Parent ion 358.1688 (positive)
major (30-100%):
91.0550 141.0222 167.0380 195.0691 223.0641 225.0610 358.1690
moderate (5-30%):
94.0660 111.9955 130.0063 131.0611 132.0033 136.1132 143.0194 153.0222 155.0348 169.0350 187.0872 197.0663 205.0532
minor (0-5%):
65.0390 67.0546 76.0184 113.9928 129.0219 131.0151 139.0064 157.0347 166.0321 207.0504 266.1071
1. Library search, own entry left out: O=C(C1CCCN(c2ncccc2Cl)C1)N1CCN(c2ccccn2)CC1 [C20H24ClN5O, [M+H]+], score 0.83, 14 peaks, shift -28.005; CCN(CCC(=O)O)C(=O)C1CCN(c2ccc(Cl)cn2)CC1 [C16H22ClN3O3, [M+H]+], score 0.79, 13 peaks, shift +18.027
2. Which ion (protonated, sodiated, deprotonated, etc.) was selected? [M+H]+
3. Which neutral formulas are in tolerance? C20H24ClN3O (+2.1 ppm), C10H24FN7O4S (+5.8 ppm), C13H18F3N9 (-6.2 ppm), C16H30Cl2FNO2 (-6.3 ppm), C15H26F3NO3S (+8.3 ppm); 51 CHNOPSFCl formulas within 10 ppm
4. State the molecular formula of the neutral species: C20H24ClN3O
5. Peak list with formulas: 223.0641 C11H12ClN2O+; 195.0691 C10H12ClN2+; 167.0380 C8H8ClN2+
6. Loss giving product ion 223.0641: C9H13N
7. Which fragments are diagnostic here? 91.0550 = benzyl/tropylium
8. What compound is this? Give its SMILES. CCN(Cc1ccccc1)C(=O)C1CCCN(c2ncccc2Cl)C1
9. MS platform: Bruker timsTOF Pro 2
10. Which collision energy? stepped 20/40/60 eV
11. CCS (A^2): 184.0
